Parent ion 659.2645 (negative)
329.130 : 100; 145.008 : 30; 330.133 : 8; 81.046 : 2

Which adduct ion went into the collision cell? [2M-H]-
Top-ranked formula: C13H22N4O4S
Deduced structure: Cn1cc(S(=O)(=O)NCC(=O)NCC2(O)CCCCC2)cn1
Instrument: Bruker timsTOF Pro 2
Energy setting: stepped 20/40/60 eV
Collision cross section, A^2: 243.0
